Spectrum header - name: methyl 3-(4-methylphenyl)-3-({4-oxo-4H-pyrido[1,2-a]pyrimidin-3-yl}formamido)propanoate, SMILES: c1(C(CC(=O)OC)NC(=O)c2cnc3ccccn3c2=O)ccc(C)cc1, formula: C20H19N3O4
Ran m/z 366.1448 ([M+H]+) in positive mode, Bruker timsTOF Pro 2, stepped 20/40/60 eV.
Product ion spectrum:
TALL, >30% at m/z 135.0809 [C9H11O+] / 173.0351 [C9H5N2O2+].
MEDIUM, 5-30% at m/z 78.0341 / 91.0545 [C7H7+] / 105.0449 / 119.0496 / 177.0916 [C11H13O2+] / 190.0617 [C9H8N3O2+] / 366.1454 [C20H20N3O4+].
SHORT, <5% at m/z 105.0701 [C8H9+] / 147.0557 [C8H7N2O+] / 175.0488 [C9H7N2O2+] / 192.1020 [C11H14NO2+].
CCS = 196.6
